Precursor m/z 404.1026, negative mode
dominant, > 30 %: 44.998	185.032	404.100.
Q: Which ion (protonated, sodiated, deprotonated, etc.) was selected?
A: [M-H]-
Q: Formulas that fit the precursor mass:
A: C20H15F4N3O2 (-0.4 ppm), C16H23NO9S (+1.3 ppm), C12H23NO14 (-4.9 ppm); 83 CHNOPSFCl formulas within 5 ppm
Q: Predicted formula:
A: C20H15F4N3O2
Q: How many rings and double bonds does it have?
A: 13
Q: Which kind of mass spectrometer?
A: Orbitrap ID-X
Q: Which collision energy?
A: 20% (normalized)
